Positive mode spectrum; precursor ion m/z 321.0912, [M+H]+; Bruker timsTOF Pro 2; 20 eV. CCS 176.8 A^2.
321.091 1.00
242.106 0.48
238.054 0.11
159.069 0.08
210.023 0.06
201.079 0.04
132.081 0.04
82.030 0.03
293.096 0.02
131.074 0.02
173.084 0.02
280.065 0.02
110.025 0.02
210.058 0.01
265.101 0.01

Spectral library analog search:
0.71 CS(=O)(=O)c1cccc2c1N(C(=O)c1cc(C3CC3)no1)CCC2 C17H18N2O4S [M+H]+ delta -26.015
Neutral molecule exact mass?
320.0831
Possible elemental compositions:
C8H13F5N6S (-1.0 ppm), C13H21O5PS (-2.5 ppm), C15H16N2O4S (+2.6 ppm), C13H18FO6P (+4.4 ppm); 79 CHNOPSFCl formulas within 10 ppm
Composition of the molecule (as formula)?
C15H16N2O4S
Molecular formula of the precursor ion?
C15H17N2O4S+
Major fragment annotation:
242.106 C14H14N2O2+, 238.054 C11H12NO3S+, 210.023 C9H8NO3S+, 159.069 C10H9NO+, 132.081 C9H10N+, 82.030 C4H4NO+
Output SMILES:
Cc1cc(C(=O)N2CCCc3cc(S(C)(=O)=O)ccc32)on1
